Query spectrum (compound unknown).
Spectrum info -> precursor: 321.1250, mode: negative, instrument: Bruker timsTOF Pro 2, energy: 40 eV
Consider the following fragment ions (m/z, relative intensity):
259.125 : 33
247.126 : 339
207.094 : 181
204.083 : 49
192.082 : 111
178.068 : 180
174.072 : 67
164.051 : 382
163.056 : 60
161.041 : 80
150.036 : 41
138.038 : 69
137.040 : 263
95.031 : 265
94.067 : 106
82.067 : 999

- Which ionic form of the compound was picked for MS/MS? [M-H]-
- Monoisotopic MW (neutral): 322.1329
- Which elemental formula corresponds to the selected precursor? C16H18FN2O4-
- For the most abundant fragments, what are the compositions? 247.126 C14H16FN2O-; 164.051 C9H7FNO-; 137.040 C8H6FO-; 95.031 C6H4F-; 82.067 C5H8N-
- Can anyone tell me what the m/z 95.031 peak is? C6H4F-
- The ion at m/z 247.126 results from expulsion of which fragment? C2H2O3
- Which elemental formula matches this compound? C16H19FN2O4
- Count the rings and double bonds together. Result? 8
- Substructures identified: carboxylic acid, amide, tertiary amine, benzene ring, piperazine, aryl fluoride
- Write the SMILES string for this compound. O=C(O)C1(N2CCN(C(=O)c3ccc(F)cc3)CC2)CCOC1
